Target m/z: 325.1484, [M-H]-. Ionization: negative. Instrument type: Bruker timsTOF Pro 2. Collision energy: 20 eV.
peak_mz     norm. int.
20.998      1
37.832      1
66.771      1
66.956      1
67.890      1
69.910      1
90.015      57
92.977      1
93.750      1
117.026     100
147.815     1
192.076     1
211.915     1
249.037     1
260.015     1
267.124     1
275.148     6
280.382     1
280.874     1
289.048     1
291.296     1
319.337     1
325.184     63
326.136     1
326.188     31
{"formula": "C15H20F2N4O2", "precursor_ion": "C15H19F2N4O2-", "groups": "amide, tertiary amine, furan, pyrazole", "smiles": "CCN(CC)C(CNC(=O)c1ccnn1C(F)F)c1ccco1", "name": "N-[2-(diethylamino)-2-(furan-2-yl)ethyl]-1-(difluoromethyl)-1H-pyrazole-5-carboxamide"}
